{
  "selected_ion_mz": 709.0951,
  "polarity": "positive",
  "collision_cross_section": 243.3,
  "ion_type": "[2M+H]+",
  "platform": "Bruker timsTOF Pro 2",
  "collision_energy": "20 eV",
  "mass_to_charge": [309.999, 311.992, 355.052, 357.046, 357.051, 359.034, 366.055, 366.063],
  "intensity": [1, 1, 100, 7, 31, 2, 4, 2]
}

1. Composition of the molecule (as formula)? C15H15ClN2O4S
